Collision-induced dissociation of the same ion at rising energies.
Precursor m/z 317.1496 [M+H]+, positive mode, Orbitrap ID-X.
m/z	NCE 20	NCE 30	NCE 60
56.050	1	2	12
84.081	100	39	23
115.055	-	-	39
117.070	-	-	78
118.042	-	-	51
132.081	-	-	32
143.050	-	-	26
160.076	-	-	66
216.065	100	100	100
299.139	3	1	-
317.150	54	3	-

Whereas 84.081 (C5H10N+) is the most intense fragment under gentle conditions, 216.065 (C12H10NO3+) prevails under harsh ones.
- Molecular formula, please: C17H20N2O4
- Proposed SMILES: OCC1CCCN1C(=O)c1ccc(CC2CC(=O)NC2=O)cc1
- Substance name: 3-({4-[(2R)-2-(hydroxymethyl)pyrrolidine-1-carbonyl]phenyl}methyl)pyrrolidine-2,5-dione
